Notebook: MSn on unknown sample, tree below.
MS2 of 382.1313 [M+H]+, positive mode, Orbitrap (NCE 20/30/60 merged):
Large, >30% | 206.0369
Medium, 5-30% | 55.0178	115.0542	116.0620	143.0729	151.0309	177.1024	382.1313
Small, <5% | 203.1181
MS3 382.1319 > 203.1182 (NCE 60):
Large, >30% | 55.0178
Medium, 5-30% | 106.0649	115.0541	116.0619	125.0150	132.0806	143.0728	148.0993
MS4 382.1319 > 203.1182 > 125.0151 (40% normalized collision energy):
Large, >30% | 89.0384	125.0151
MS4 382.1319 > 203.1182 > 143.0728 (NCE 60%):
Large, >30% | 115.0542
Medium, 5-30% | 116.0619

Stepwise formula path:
C21H21ClN3O2+ -(C9H6ClNO)-> C12H15N2O+ -(C2H6NO)-> C10H9N+
- Provide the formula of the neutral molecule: C21H20ClN3O2
- Top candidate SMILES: CC(Nc1ccc2c(c1)CCCC(=O)N2)c1ncc(-c2ccc(Cl)cc2)o1
